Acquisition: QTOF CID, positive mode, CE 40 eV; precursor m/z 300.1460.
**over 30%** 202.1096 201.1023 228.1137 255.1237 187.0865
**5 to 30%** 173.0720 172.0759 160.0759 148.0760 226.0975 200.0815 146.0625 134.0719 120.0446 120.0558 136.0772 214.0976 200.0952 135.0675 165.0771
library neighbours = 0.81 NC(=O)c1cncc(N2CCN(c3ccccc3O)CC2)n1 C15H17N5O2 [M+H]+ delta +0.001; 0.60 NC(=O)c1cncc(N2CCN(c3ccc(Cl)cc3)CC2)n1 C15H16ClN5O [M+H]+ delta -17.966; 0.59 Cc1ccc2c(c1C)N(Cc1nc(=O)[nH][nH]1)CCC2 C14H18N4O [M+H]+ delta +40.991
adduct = [M+H]+
formula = C15H17N5O2
rdbe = 10
name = 6-[4-(3-hydroxyphenyl)piperazin-1-yl]pyrazine-2-carboxamide
smiles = NC(=O)c1cncc(N2CCN(c3cccc(O)c3)CC2)n1
